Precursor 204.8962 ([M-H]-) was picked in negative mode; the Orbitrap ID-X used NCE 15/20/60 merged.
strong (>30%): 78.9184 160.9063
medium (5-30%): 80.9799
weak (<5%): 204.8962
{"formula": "C5H3BrO2S", "fragments": "160.9063 C4H2BrS-, 80.9799 C4HS-, 78.9184 Br-", "diagnostic_ions": "78.9184 = bromide", "class": "Thiophenes / Thiophene carboxylic acids and derivatives", "smiles": "O=C(O)c1ccc(Br)s1"}
